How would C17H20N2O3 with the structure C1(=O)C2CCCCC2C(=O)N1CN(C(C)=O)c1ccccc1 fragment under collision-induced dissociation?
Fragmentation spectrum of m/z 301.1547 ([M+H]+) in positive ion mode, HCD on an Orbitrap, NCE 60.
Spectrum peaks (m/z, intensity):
Tall (>30%): 106.065 [C7H8N+]. Medium (5-30%): 81.070 [C6H9+],154.086 [C8H12NO2+]. Short (<5%): 95.049 [C6H7O+],95.085 [C7H11+],108.081 [C7H10N+].
